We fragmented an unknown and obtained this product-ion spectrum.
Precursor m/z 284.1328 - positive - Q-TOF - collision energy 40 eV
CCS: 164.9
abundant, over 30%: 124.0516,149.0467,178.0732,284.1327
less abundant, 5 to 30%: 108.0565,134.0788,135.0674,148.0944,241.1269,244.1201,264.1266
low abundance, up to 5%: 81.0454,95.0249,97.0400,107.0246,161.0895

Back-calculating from [M+H]+, 284.1328 - 1.0073 yields a neutral mass of 283.1255 Da.
Only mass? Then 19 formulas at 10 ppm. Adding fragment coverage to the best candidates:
C10H20F2N3O2P -2.1 ppm, 61%
C12H15F2N5O +3.7 ppm, 97%
C12H23F2NS2 +5.4 ppm, 62%
C11H19F2NO5 +8.5 ppm, 68%
C11H17N5O4 -8.9 ppm, 72%
m/z 264.1266 fits C12H15F2N5O (as C12H15FN5O+) and rules out C11H17N5O4.
Highest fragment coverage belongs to C12H15F2N5O, which deviates by +3.7 ppm and has RDBE 7.
Formulas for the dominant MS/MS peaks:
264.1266 C12H15FN5O+, loss of hydrogen fluoride (FH)
244.1201 C12H14N5O+, loss of F2H2
178.0732 C7H8N5O+, loss of C5H8F2
149.0467 C6H5N4O+, loss of C6H11F2N
134.0788 C6H10F2N+, loss of C6H6N4O
Structure: CC1CN(c2nc3c(cnn3C)c(=O)[nH]2)CCC1(F)F (C12H15F2N5O).
